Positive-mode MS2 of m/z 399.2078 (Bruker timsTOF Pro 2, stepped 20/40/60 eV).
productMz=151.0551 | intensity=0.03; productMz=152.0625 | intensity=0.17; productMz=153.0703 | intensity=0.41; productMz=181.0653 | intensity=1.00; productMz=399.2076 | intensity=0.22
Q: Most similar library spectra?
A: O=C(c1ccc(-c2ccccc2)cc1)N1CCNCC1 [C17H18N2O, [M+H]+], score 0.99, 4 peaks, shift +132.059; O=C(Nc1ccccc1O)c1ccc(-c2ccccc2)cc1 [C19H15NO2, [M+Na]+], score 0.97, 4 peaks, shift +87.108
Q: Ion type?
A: [M+H]+
Q: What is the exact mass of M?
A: 398.1994
Q: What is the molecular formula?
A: C26H26N2O2
Q: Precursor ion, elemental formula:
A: C26H27N2O2+
Q: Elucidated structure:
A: O=C(NCc1ccccc1)C1CCN(C(=O)c2ccccc2-c2ccccc2)CC1
